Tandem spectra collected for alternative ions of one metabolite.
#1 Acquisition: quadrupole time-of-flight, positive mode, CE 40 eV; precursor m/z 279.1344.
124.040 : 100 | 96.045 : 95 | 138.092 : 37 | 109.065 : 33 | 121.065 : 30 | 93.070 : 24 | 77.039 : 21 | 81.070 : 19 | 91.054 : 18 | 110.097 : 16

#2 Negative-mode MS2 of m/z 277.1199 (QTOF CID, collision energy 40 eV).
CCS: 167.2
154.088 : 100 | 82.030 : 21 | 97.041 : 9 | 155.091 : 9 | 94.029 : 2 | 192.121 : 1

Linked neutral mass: 278.1271 from 279.1344 as [M+H]+; 278.1272 from 277.1199 as [M-H]-
Anyone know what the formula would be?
C14H18N2O4
Peak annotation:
from the [M-H]- precursor, 154.088 C8H12NO2-; 97.041 C4H5N2O-; 82.030 C4H4NO-
Enter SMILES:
Cc1cc(CC(=O)N2CCC3(CC2)CC3C(=O)O)no1
Identify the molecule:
6-[2-(5-methyl-1,2-oxazol-3-yl)acetyl]-6-azaspiro[2.5]octane-1-carboxylic acid
